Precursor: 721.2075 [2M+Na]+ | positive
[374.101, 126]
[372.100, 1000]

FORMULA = C16H19N3O4S
RDBE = 9
INSTRUMENT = Bruker timsTOF Pro 2
COLLISION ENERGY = 20 eV
CCS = 275.5
